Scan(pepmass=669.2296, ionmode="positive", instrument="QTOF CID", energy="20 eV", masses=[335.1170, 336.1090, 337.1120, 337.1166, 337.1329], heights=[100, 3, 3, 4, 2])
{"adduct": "[2M+H]+", "formula": "C15H18N4O3S", "precursor_ion": "C30H37N8O6S2+"}
